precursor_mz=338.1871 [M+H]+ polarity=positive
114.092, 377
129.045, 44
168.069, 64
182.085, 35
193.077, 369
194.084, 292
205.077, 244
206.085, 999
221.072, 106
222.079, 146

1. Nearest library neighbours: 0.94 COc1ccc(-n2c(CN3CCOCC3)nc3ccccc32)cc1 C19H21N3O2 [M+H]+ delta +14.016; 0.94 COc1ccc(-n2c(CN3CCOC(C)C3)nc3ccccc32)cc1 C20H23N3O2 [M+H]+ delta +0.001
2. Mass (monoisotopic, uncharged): 337.1790
3. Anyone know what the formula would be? C20H23N3O2
4. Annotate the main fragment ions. 206.085 C14H10N2+, 193.077 C13H9N2+, 114.092 C6H12NO+
5. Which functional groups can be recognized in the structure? methoxy, tertiary amine, benzene ring, morpholine, imidazole
6. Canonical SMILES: COc1ccc(-n2c(CN3CCOCC3C)nc3ccccc32)cc1
7. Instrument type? Bruker timsTOF Pro 2
8. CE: 60 eV
9. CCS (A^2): 185.4
